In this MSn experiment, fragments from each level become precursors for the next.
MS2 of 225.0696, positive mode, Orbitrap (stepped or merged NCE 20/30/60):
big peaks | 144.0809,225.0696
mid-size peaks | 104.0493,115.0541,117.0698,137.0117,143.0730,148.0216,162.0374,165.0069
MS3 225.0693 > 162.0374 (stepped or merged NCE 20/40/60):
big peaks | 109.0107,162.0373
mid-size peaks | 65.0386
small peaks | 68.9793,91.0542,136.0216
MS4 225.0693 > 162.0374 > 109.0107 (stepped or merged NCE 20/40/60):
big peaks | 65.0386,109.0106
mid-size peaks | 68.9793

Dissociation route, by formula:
C10H13N2O2S+ -(CH5NO2)-> C9H8NS+ -(C3H3N)-> C6H5S+
- Precursor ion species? [M+H]+
- Formula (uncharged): C10H12N2O2S
- Best-matching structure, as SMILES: O=S1(=O)NC2CCCN2c2ccccc21
